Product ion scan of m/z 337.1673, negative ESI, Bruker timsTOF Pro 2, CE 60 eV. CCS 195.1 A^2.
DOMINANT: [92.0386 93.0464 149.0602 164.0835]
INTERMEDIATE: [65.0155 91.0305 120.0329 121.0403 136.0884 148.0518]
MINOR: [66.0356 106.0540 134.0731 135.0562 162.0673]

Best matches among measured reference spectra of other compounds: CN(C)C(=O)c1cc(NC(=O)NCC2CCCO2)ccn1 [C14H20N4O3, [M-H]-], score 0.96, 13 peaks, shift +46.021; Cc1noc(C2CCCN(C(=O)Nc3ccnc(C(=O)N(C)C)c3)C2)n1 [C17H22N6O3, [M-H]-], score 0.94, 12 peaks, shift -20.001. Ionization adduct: [M-H]-. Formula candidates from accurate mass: C19H22N4O2 (+0.9 ppm), C14H25F3N4S (-1.9 ppm), C9H20F2N10O2 (+2.1 ppm), C17H27N2O3P (-4.0 ppm), C13H27ClN4O4 (+7.4 ppm); 39 CHNOPSFCl formulas within 10 ppm. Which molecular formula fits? C19H22N4O2. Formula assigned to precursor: C19H21N4O2-. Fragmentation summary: 164.0835 C8H10N3O-, 93.0464 C5H5N2-, 92.0386 C5H4N2-. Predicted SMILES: CN(C)C(=O)c1cc(NC(=O)NC(c2ccccc2)C2CC2)ccn1.
